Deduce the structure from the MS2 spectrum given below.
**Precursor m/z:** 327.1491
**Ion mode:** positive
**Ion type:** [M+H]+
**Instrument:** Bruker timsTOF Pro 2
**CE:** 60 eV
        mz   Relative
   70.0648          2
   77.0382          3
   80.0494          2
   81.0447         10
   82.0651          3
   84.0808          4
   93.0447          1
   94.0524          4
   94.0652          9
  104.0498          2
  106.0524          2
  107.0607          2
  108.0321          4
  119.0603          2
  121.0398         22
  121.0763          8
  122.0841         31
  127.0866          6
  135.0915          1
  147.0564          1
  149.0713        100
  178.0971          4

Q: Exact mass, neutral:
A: 326.1413
Q: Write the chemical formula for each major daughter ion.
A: 149.0713 C8H9N2O+, 122.0841 C7H10N2+, 121.0398 C6H5N2O+, 94.0652 C6H8N+, 81.0447 C4H5N2+
Q: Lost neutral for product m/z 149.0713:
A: C6H14N2O2S
Q: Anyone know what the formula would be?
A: C14H22N4O3S
Q: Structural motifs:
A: amide; sulfonamide; pyrrolidine; pyrazole
Q: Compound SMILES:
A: CS(=O)(=O)N1CCCC1CNC(=O)c1cnn2c1CCCC2
